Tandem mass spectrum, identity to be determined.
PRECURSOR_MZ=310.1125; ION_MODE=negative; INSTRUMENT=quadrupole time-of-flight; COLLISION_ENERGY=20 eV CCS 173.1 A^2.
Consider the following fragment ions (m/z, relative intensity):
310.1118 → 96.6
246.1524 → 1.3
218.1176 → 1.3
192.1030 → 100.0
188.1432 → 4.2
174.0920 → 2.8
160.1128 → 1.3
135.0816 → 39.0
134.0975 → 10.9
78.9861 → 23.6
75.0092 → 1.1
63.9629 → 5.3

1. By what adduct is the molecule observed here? [M-H]-
2. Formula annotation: C15H21NO4S
3. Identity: N-(1,1-dioxo-1lambda6-thiolan-3-yl)-2-(2,4,6-trimethylphenoxy)acetamide
4. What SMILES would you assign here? Cc1cc(C)c(OCC(=O)NC2CCS(=O)(=O)C2)c(C)c1
